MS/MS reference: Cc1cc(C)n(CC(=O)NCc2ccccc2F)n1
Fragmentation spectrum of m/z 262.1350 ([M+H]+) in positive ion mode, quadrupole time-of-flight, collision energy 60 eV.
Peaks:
INTENSE (over 30%): 109.045 [C7H6F+]	83.029
MODERATE (5 to 30%): 68.050
FAINT (up to 5%): 89.039 [C7H5+]	109.076 [C6H9N2+]	80.050 [C5H6N+]	82.065	79.054 [C6H7+]
Collision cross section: 162.2
